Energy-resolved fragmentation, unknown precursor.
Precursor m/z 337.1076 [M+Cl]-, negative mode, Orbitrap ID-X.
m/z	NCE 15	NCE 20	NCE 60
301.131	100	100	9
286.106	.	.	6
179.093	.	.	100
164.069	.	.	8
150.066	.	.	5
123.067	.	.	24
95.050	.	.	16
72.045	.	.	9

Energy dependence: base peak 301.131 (C15H17N4O3-) at low CE -> 179.093 (C8H11N4O-) at high CE.
Which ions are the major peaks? 301.131 C15H17N4O3-; 179.093 C8H11N4O-; 123.067 C5H7N4-; 95.050 C6H7O-
Which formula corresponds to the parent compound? C15H18N4O3
Which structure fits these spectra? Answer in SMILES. Cc1cc(C(=O)Nc2nn(C)c3c2CC(C)C(=O)N3)c(C)o1
